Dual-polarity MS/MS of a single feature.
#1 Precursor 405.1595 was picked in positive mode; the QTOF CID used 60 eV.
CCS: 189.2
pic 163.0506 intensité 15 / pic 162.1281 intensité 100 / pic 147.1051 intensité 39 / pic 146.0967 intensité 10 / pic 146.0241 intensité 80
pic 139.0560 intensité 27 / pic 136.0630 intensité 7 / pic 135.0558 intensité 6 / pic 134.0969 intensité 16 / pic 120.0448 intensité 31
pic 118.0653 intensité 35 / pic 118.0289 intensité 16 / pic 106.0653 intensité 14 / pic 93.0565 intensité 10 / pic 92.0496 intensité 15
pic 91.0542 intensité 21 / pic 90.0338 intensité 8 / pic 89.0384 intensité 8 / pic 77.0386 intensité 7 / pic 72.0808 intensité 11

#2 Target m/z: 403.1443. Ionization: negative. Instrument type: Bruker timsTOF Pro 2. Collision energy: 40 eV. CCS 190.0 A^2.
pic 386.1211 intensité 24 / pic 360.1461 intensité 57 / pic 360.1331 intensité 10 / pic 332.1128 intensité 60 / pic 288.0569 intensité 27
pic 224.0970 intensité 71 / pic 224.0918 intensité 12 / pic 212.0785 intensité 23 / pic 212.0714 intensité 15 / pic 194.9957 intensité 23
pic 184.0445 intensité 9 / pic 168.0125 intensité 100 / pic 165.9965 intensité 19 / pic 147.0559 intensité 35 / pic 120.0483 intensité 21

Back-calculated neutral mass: 404.1522 from 405.1595 as [M+H]+, 404.1516 from 403.1443 as [M-H]-.
{"formula": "C19H24N4O4S", "fragments": "from the [M-H]- precursor, 386.1211 C19H20N3O4S-; 168.0125 C7H6NO2S-; 165.9965 C7H4NO2S-; 147.0559 C8H7N2O-; 120.0483 C4H10NOS-", "smiles": "CCN(CC)S(=O)(=O)c1ccc(CNC(=O)c2cccc(NC(N)=O)c2)cc1"}
